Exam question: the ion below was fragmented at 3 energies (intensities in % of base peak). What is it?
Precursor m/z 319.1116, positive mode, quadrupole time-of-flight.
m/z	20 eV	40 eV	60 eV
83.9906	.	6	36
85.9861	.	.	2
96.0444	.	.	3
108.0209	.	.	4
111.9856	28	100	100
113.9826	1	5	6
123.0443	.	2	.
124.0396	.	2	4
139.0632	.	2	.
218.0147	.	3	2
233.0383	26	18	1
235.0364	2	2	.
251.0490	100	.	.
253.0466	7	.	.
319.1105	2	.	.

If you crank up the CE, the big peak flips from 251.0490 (C11H11N2O3S+) to 111.9856 (C4H2NOS+).
Ionized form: [M+H]+
Assign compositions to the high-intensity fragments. 251.0490 C11H11N2O3S+, 233.0383 C11H9N2O2S+, 111.9856 C4H2NOS+, 83.9906 C3H2NS+
State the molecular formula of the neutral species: C16H18N2O3S
Any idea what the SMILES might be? COc1ccc(NC(=O)c2cscn2)cc1OC1CCCC1
